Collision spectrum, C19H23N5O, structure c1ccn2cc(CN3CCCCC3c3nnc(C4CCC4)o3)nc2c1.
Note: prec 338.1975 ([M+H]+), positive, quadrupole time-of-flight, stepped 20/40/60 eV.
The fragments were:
strong (>30%): 131.0609 [C8H7N2+] 214.1342 [C13H16N3+]
medium (5-30%): 105.0451 [C6H5N2+]
weak (<5%): 338.1977 [C19H24N5O+]
